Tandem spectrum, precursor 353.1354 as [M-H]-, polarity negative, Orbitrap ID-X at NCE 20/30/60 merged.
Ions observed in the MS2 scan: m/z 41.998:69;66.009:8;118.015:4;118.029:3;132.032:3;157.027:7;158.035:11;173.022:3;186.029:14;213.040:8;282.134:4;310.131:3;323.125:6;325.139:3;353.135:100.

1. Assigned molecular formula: C17H18N6O3
2. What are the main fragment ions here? 325.139 C16H17N6O2-, 323.125 C16H15N6O2-, 118.029 C7H4NO-, 118.015 C4N5-
3. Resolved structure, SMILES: CC1CCCN(c2nc3nonc3nc2Nc2ccc3c(c2)OCO3)C1
